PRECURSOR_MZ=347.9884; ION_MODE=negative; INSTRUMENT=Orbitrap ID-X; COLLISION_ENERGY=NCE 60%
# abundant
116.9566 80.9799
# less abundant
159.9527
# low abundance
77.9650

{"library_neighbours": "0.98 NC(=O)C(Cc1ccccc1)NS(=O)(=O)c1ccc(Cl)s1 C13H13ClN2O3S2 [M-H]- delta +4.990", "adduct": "[M-H]-", "neutral_mass": "348.9958", "formula": "C11H12ClN3O4S2", "fragments": "159.9527 C4H2NO2S2-, 116.9566 C4H2ClS-, 80.9799 C4HS-", "smiles": "Cc1c(C(NS(=O)(=O)c2ccc(Cl)s2)C(=O)O)cnn1C"}
